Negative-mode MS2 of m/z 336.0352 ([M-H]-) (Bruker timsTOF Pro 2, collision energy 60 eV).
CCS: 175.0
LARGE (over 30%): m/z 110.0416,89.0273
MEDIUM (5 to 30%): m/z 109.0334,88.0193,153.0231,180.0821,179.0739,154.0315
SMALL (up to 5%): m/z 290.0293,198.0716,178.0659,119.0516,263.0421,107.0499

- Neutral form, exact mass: 337.0420
- Composition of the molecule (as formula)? C15H12FNO5S
- Can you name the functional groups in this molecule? carboxylic acid; aniline nitrogen; sulfonamide; benzene ring; aryl fluoride
- Best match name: 4-(1,3-dihydro-2-benzofuran-5-sulfonamido)-3-fluorobenzoic acid
- Report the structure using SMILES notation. O=C(O)c1ccc(NS(=O)(=O)c2ccc3c(c2)COC3)c(F)c1
